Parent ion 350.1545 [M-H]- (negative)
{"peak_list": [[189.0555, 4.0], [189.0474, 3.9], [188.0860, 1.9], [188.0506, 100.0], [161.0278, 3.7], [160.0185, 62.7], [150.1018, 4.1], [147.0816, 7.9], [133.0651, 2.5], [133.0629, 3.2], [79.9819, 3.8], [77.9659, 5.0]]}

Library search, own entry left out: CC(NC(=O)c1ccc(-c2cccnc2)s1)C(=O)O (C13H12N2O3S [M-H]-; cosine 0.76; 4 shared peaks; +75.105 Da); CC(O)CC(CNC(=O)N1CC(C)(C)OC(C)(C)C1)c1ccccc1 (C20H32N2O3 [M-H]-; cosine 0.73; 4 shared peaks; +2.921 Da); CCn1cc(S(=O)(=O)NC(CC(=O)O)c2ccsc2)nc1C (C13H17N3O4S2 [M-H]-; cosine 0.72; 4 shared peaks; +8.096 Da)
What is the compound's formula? C17H25N3O3S
Precursor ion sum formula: C17H24N3O3S-
Top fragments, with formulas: 160.0185 C4H6N3O2S-, 147.0816 C10H11O-, 77.9659 NO2S-
What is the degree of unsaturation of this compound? 7
Can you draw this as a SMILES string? CCn1cc(S(=O)(=O)NCC(CC(C)O)c2ccccc2)nc1C
Which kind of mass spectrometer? Bruker timsTOF Pro 2
Which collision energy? 40 eV
CCS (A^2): 189.9
